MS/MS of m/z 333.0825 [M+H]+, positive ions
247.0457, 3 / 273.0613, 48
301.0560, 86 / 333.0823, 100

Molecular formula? C15H13FN4O2S. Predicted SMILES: O=C(OC)C(C)Sc1ncnc2c1cnn2-c1ccc(F)cc1. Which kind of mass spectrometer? Bruker timsTOF Pro 2. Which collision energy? 20 eV.
